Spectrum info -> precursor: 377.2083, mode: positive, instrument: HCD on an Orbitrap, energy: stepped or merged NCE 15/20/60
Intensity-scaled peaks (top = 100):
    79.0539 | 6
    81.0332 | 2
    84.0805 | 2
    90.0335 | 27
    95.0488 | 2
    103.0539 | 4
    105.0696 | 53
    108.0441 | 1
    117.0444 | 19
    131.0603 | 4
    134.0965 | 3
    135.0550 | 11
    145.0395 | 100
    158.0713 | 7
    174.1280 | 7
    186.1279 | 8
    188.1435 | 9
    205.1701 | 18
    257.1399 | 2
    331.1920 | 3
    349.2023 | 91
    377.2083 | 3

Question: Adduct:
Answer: [M+H]+
Question: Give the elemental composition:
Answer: C21H24N6O
Question: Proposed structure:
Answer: O=C(NCC1CCN(CCc2ccccc2)C1)c1ccc(-n2cnnn2)cc1
